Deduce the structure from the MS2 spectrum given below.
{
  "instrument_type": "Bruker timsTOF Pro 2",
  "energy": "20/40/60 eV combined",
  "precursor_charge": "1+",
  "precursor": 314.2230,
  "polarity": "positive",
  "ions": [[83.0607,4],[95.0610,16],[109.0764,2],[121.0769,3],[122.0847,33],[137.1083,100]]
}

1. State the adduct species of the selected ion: [M+H]+
2. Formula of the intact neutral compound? C19H27N3O
3. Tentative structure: CC(C)(C)c1n[nH]cc1CNCC1CCOC1c1ccccc1
